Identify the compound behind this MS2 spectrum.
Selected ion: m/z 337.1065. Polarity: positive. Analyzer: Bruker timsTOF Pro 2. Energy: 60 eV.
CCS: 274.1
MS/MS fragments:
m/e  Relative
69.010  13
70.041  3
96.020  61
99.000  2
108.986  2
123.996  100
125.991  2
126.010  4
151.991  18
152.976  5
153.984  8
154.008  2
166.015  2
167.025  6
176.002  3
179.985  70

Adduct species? [M+H]+
Which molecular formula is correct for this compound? C15H17ClN4O3
Functional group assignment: ester, amide, methoxy, benzene ring, aryl chloride
Structure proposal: COC(=O)c1cc(NC(=O)c2ncn(C(C)(C)C)n2)ccc1Cl
Common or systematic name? methyl 5-(1-tert-butyl-1H-1,2,4-triazole-3-amido)-2-chlorobenzoate
